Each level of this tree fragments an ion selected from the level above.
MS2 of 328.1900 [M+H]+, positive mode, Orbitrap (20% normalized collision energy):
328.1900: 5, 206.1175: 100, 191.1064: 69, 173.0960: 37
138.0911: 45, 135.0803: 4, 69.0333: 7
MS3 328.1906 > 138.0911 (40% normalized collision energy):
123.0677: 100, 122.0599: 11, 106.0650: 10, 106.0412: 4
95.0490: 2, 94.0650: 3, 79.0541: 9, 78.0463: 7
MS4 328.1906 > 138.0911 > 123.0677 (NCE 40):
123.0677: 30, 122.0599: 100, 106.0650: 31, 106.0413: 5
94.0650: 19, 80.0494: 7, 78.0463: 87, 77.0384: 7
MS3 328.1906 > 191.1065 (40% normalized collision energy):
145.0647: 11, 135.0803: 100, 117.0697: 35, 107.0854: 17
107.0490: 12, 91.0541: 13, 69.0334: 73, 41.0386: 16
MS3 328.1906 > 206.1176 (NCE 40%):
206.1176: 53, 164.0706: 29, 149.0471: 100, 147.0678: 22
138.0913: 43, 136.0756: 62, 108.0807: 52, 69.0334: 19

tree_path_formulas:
C20H26NO3+ -(C12H14O2)-> C8H12NO+ -(CH3)-> C7H9NO+
C20H26NO3+ -(C8H11NO)-> C12H15O2+
C20H26NO3+ -(C8H10O)-> C12H16NO2+
Formula: C20H25NO3
Smiles: CCc1ccc(OCCCC(=O)Nc2cc(C)ccc2OC)cc1
